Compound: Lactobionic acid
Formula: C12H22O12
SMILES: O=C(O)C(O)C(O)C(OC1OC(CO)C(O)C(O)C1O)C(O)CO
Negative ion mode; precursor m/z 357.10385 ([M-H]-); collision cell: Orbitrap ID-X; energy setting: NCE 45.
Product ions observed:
m/e: 57.03411, 59.01337, 71.01341, 73.02904, 75.00827, 85.02906, 87.00820, 89.02393, 99.00829, 101.02397, 111.00839, 113.02406, 119.03454, 129.01883, 141.01875, 159.02911
Intensity: 14, 99, 33, 7, 100, 22, 6, 38, 11, 23, 7, 10, 6, 30, 6, 6
